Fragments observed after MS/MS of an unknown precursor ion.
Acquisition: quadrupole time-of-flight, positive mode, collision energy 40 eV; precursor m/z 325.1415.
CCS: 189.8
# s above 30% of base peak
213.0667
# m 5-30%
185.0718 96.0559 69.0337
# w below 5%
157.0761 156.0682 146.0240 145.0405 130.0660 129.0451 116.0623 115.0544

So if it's [M+H]+, the molecule itself is 325.1415 - 1.0073 = 324.1342 Da.
Elemental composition C16H16N6O2 (+2.3 ppm, RDBE 12), picked from 53 formulas within 10 ppm.
Peak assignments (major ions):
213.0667 C12H9N2O2+, loss of C4H8N4
185.0718 C11H9N2O+, loss of C5H8N4O
145.0405 C8H5N2O+, loss of C8H12N4O
96.0559 C4H6N3+, loss of C12H11N3O2
Output: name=3-(5-cyclopropyl-1,2,4-oxadiazol-3-yl)-N-[(5-methyl-1H-1,2,4-triazol-3-yl)methyl]benzamide; formula=C16H16N6O2; smiles=Cc1nc(CNC(=O)c2cccc(-c3noc(C4CC4)n3)c2)n[nH]1
